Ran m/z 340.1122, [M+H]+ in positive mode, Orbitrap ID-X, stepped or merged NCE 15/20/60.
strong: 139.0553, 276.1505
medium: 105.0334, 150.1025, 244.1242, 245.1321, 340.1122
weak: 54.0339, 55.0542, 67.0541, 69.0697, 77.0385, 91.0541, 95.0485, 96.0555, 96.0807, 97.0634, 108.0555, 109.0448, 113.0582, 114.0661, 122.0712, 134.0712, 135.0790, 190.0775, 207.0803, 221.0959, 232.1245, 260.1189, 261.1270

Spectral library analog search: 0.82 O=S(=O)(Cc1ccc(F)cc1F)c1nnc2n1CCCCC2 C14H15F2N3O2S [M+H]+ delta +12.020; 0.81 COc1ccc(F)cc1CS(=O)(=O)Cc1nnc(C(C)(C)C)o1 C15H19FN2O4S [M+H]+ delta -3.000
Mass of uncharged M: 339.1053
Anyone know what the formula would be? C15H18FN3O3S
Structurally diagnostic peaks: 77.0385 = phenyl
Enter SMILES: COc1ccc(CS(=O)(=O)c2nnc3n2CCCCC3)cc1F
Name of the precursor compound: 3-[(3-fluoro-4-methoxyphenyl)methanesulfonyl]-5H,6H,7H,8H,9H-[1,2,4]triazolo[4,3-a]azepine
